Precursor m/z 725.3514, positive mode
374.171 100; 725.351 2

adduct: [2M+Na]+
neutral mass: 351.1808
formula: C18H21N7O
instrument: Bruker timsTOF Pro 2
collision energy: 20 eV
ccs: 262.9
